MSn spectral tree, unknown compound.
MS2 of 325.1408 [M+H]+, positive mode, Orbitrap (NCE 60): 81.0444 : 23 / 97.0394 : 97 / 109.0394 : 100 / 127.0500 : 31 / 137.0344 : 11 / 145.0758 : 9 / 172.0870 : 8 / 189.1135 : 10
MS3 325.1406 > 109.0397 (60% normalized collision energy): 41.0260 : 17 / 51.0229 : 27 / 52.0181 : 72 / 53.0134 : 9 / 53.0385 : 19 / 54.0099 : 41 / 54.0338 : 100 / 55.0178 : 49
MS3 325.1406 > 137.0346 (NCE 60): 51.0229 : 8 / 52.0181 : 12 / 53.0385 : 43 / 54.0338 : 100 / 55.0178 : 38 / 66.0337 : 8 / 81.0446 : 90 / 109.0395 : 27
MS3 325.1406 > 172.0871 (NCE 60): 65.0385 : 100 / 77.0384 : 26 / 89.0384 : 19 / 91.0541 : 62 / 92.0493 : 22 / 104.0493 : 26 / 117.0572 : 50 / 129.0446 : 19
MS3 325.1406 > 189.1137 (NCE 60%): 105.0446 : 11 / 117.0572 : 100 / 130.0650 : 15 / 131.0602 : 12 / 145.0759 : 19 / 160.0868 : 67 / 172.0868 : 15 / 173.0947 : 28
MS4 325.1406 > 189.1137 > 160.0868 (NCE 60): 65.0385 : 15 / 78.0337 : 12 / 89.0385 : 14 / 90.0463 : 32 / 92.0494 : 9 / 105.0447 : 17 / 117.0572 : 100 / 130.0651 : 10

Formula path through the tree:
C16H17N6O2+ -(C11H12N4O)-> C5H5N2O+
C16H17N6O2+ -(C10H12N4)-> C6H5N2O2+
C16H17N6O2+ -(C6H7N3O2)-> C10H10N3+
C16H17N6O2+ -(C6H4N2O2)-> C10H13N4+ -(CH3N)-> C9H10N3+
1. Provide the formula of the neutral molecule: C16H16N6O2
2. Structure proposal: Cn1nccc1-c1cncc(CNC(=O)Cn2ncccc2=O)c1
